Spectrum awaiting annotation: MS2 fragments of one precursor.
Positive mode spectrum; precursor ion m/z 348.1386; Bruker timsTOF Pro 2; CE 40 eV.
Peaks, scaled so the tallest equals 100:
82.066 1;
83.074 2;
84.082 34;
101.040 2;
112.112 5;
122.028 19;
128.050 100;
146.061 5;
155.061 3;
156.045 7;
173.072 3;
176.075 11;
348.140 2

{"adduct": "[M+H]+", "formula": "C17H21N3O3S", "smiles": "CCS(=O)(=O)N1CCC(NC(=O)c2nccc3ccccc23)CC1"}
